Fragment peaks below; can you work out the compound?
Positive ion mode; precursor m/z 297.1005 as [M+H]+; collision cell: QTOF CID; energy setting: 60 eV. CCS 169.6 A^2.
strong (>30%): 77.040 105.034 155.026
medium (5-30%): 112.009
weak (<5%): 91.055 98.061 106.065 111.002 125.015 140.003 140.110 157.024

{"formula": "C14H17ClN2O3", "smiles": "COc1ccc(CNC(=O)C2CC(=O)N(C)C2)cc1Cl"}
